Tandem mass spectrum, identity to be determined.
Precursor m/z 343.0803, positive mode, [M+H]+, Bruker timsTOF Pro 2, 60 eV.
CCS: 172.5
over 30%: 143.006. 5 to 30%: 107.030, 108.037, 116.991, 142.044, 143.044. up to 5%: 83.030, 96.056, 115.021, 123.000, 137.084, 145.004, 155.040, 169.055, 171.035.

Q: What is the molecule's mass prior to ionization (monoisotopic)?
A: 342.0717
Q: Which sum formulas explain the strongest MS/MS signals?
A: 143.006 C7H5ClF+; 108.037 C7H5F+; 107.030 C7H4F+
Q: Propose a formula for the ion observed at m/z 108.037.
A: C7H5F+
Q: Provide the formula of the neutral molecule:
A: C14H16ClFN4OS
Q: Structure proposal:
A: S(Cc1c(F)cccc1Cl)c1nnc(N2CCOCC2)n1C
